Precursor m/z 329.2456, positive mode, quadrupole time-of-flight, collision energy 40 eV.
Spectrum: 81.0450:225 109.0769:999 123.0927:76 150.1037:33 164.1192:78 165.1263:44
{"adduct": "[M+H]+", "neutral_mass": "328.2375", "precursor_ion": "C18H29N6+", "fragments": "165.1263 C9H15N3+; 164.1192 C9H14N3+; 123.0927 C7H11N2+; 109.0769 C6H9N2+; 81.0450 C4H5N2+", "formula": "C18H28N6", "rdbe": "8", "groups": "tertiary amine, aniline nitrogen, pyrazole, pyrimidine", "smiles": "CCn1cc(CN2CCCN(c3ccnc(C(C)C)n3)CC2)cn1"}
